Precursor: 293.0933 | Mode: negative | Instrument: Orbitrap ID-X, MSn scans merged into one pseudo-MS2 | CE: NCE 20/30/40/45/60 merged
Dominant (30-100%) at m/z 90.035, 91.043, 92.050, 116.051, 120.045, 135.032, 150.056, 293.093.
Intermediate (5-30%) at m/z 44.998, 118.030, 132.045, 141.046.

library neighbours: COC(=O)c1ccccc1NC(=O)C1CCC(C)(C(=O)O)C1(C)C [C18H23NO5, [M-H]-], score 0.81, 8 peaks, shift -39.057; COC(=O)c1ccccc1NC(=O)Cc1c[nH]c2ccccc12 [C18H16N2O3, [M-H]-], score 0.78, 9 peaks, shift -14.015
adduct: [M-H]-
formula: C17H14N2O3
precursor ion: C17H13N2O3-
fragments: 150.056 C8H8NO2-; 135.032 C7H5NO2-; 116.051 C8H6N-; 92.050 C6H6N-; 91.043 C6H5N-
class: Benzenoids > Benzene and substituted derivatives
smiles: COC(=O)c1ccccc1NC(=O)c1c[nH]c2ccccc12
name: Cephalandole B
